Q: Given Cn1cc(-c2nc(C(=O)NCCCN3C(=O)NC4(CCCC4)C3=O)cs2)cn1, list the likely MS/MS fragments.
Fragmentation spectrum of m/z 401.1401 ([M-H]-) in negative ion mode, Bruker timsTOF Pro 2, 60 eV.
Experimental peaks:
153.067	999	C7H9N2O2-
164.029	502	C7H6N3S-
106.040	195	C5H4N3-
91.030	190	C5H3N2-
81.975	38	C3NS-
CCS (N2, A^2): 191.6
